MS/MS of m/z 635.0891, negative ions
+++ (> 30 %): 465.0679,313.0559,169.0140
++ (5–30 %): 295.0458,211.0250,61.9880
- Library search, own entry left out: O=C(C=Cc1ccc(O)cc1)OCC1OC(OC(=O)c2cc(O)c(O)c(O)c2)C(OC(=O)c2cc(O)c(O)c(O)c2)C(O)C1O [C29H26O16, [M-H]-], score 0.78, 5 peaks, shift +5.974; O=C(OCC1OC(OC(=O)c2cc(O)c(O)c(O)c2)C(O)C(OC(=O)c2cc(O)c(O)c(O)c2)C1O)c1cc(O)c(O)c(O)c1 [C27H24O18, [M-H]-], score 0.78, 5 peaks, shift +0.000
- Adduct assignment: [M-H]-
- Uncharged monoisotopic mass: 636.0963
- Assigned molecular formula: C27H24O18
- Top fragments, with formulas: 465.0679 C20H17O13-, 313.0559 C13H13O9-, 169.0140 C7H5O5-
- Index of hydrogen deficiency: 16
- Library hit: 1,2,6-Trigalloylglucose
- Annotation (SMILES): O=C(OCC1OC(OC(=O)c2cc(O)c(O)c(O)c2)C(OC(=O)c2cc(O)c(O)c(O)c2)C(O)C1O)c1cc(O)c(O)c(O)c1
- Which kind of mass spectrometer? Orbitrap ID-X
- Collision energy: NCE 30%
